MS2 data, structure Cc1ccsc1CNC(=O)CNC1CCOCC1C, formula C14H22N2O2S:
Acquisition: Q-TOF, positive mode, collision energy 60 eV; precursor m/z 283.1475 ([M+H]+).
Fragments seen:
# M/Z	rel. int.	Ion
70.9966	21
77.0398	135
78.0475	70	C6H6+
85.0117	31	C4H5S+
111.0273	999	C6H7S+
